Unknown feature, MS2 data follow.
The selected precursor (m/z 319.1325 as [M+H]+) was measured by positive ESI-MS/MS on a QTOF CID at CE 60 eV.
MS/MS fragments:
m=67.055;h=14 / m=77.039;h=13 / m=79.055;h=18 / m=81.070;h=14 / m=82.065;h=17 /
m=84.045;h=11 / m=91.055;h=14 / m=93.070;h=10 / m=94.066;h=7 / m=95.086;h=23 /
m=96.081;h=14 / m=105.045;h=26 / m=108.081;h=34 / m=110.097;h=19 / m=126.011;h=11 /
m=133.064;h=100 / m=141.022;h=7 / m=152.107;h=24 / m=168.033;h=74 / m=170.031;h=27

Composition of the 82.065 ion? C5H8N+. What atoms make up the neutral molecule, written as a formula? C16H19ClN4O. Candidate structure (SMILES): O=C(Nc1n[nH]c2c(Cl)cccc12)C1CC1C1CCNCC1.
